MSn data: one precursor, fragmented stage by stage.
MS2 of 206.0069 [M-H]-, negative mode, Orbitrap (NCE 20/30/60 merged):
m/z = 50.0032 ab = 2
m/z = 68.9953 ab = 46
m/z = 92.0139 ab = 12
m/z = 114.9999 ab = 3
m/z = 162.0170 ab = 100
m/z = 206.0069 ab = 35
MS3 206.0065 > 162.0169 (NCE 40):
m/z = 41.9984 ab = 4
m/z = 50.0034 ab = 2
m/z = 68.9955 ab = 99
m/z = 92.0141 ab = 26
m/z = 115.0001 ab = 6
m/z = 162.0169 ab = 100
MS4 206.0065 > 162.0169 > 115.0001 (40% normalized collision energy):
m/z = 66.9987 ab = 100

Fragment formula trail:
C7H3F3NO3- -(CO2)-> C6H3F3NO- -(CH2FN)-> C5HF2O-
{"formula": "C7H4F3NO3", "smiles": "OC(=O)c1ccc(C(F)(F)F)[nH]c1=O"}
